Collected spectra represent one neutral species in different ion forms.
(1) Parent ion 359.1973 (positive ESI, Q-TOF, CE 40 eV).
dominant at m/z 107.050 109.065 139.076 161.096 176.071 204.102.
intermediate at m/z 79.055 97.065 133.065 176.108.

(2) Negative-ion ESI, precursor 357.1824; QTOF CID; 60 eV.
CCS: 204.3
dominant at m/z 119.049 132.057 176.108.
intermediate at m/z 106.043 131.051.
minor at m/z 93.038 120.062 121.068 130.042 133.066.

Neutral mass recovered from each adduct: 358.1900 from 359.1973 as [M+H]+; 358.1897 from 357.1824 as [M-H]-.
FORMULA	C20H26N2O4
FRAGMENTS	from the [M-H]- precursor, 176.108 C11H14NO-; 132.057 C9H8O-; 131.051 C9H7O-; 119.049 C8H7O-; 106.043 C7H6O-
SMILES	COCC(NC(=O)N1CCC(c2ccc(O)cc2)CC1)c1ccc(C)o1
NAME	4-(4-hydroxyphenyl)-N-[2-methoxy-1-(5-methylfuran-2-yl)ethyl]piperidine-1-carboxamide
